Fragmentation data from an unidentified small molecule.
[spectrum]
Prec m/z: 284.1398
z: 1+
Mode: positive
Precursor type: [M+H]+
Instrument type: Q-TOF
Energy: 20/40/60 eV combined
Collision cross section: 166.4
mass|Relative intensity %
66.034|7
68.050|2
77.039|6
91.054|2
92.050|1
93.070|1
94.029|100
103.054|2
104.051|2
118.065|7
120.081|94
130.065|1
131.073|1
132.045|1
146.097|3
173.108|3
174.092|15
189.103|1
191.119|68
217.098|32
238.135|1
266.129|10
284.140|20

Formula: C16H17N3O2
Smiles: CC1CC(NC(=O)c2ccc[nH]2)C(=O)N1c1ccccc1
